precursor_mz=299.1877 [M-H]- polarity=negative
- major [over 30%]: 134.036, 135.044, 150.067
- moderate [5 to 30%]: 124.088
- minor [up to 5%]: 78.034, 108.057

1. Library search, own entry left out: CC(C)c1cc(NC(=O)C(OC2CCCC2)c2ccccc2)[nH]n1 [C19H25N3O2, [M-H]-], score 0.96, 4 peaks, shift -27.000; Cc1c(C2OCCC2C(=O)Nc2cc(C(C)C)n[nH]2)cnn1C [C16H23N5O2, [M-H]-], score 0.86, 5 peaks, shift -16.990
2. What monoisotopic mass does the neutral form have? 300.1950
3. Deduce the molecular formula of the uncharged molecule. C17H24N4O
4. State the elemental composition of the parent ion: C17H23N4O-
5. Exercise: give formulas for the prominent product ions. 150.067 C7H8N3O-; 135.044 C6H5N3O-; 134.036 C6H4N3O-
6. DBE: 8
7. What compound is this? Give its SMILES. CN(CC)C(C(=O)Nc1cc(C(C)C)n[nH]1)c1ccccc1
8. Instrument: Bruker timsTOF Pro 2
9. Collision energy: 60 eV
10. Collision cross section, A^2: 192.9
